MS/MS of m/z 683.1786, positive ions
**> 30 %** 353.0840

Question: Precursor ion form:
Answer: [2M+Na]+
Question: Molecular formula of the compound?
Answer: C13H13F3N4O3
Question: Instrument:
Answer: Bruker timsTOF Pro 2
Question: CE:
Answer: 40 eV
Question: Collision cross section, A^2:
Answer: 233.1
